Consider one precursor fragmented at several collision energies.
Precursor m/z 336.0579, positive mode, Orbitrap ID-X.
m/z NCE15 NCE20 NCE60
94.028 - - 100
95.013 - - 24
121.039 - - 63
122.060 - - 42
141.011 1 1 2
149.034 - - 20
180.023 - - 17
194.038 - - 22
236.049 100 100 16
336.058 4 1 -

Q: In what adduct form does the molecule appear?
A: [M+H]+
Q: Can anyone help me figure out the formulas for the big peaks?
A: 236.049 C10H10N3O2S+; 194.038 C8H8N3OS+; 180.023 C7H6N3OS+
Q: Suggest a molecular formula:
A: C13H13N5O2S2
Q: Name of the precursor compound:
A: 2-{[4-ethyl-5-(furan-2-yl)-4H-1,2,4-triazol-3-yl]sulfanyl}-N-(1,3-thiazol-2-yl)acetamide
Q: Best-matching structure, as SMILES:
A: c1coc(-c2nnc(SCC(=O)Nc3nccs3)n2CC)c1
